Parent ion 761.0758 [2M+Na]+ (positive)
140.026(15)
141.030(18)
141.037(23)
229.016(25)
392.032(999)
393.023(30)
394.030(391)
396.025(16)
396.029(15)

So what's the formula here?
C16H16ClNO5S
What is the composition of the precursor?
C32H32Cl2N2NaO10S2+
Structure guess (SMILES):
COC(=O)COc1ccc(S(=O)(=O)Nc2ccc(C)cc2Cl)cc1
Which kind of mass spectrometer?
Bruker timsTOF Pro 2
CE:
40 eV
Collision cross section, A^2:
267.8
